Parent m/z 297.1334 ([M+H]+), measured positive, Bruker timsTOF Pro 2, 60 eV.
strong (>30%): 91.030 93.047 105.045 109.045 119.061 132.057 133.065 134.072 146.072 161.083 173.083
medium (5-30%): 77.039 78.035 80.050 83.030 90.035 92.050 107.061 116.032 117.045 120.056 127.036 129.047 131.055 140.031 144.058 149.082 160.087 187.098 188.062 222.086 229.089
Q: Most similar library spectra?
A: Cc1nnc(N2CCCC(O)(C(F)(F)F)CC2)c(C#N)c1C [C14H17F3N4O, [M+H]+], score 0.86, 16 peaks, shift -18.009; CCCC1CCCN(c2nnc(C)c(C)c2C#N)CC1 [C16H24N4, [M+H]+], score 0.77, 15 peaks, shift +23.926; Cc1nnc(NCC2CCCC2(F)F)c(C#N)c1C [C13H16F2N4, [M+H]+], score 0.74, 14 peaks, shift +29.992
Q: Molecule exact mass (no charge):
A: 296.1249
Q: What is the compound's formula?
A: C14H15F3N4
Q: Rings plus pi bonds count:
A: 8
Q: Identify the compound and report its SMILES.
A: Cc1nnc(N2CC3CCC3(C(F)(F)F)C2)c(C#N)c1C
